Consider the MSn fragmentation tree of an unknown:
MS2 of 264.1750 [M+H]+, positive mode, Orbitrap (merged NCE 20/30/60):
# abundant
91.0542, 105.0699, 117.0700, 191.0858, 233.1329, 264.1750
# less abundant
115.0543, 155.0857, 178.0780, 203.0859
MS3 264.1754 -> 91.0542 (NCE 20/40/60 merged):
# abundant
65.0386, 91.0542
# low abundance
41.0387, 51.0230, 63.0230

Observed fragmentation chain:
C19H22N+ -(C12H15N)-> C7H7+
- MolecularFormula: C19H21N
- Which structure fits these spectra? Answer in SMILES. CNCCC=C1c2ccccc2CCc2ccccc21
- Library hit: nortriptyline
